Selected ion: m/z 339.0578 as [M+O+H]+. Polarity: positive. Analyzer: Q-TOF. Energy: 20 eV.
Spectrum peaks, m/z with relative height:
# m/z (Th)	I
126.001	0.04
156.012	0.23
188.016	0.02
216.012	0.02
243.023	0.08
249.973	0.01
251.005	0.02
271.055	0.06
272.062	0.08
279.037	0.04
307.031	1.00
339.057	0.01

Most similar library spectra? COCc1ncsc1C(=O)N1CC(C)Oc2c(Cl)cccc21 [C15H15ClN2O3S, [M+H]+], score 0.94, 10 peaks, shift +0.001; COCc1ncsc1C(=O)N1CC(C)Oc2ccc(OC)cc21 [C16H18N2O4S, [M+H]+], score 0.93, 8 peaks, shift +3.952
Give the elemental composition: C15H15ClN2O2S
RDB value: 9
Structure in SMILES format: C(NC(=O)CSc1ccc(Cl)cn1)c1cccc(OC)c1
